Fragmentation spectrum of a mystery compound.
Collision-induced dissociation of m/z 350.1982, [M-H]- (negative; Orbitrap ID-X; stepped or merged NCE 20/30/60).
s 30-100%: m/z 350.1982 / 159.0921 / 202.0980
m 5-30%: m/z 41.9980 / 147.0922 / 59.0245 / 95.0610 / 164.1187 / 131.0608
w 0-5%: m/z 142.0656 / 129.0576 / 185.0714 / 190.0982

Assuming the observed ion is [M-H]-, M is 350.1982 + 1.0073 = 351.2055 Da.
11 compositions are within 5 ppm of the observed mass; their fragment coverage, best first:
C20H25N5O -1.2 ppm, 100%
C17H26FN5O2 -4.5 ppm, 100%
C12H27ClFN9 -2.1 ppm, 36%
C12H29N7O3S +0.6 ppm, 23%
C15H25F4N5 +2.5 ppm, 18%
Parsimony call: C20H25N5O (-1.2 ppm, RDBE 11) beats C17H26FN5O2, which covers the fragments equally but needs more heteroatom kinds.
So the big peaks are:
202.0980 C11H12N3O-, loss of C9H12N2
164.1187 C9H14N3-, loss of C11H10N2O
159.0921 C10H11N2-, loss of C10H13N3O
147.0922 C9H11N2-, loss of C11H13N3O
142.0656 C10H8N-, loss of C10H16N4O
131.0608 C8H7N2-, loss of C12H17N3O
95.0610 C5H7N2-, loss of C15H17N3O
59.0245 CH3N2O-, loss of C19H21N3
41.9980 CNO-, loss of C19H24N4; cyanate
Rough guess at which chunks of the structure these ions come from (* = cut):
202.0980 *N(*)C(=O)NCCc1c[nH]c2ccccc12
164.1187 *N1CCCC1c1c(C)n[nH]c1C
159.0921 *NCCc1c[nH]c2ccccc12
147.0922 *CCCC(*)c1c(C)n[nH]c1C
ID: c1[nH]c2ccccc2c1CCNC(=O)N1CCCC1c1c(C)n[nH]c1C  FORMULA: C20H25N5O
